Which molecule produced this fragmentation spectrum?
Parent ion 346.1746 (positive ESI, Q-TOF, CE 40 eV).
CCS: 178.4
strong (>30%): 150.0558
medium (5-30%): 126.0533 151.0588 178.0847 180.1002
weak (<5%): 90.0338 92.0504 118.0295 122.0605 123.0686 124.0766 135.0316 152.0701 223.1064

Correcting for [M+H]+, the parent compound comes out at 346.1746 - 1.0073 = 345.1673 Da.
Elemental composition C16H22F3N3O2 (+2.6 ppm, RDBE 6), picked from 47 formulas within 10 ppm.
Proposed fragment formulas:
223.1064 C9H14F3N2O+, loss of C7H9NO
180.1002 C8H13F3N+, loss of C8H10N2O2
178.0847 C8H11F3N+, loss of C8H12N2O2
150.0558 C8H8NO2+, loss of C8H15F3N2
126.0533 C4H7F3N+, loss of C12H16N2O2
Substructure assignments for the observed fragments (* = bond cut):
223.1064 *C(=O)NCC1CCCN(CC(F)(F)F)C1
180.1002 *CC1CCCN(CC(F)(F)F)C1
178.0847 *CC1CCCN(CC(F)(F)F)C1
150.0558 *C(=O)Cc1ccc(OC)cn1
Assigned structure COc1ccc(CC(=O)NCC2CCCN(CC(F)(F)F)C2)nc1; molecular formula C16H22F3N3O2.
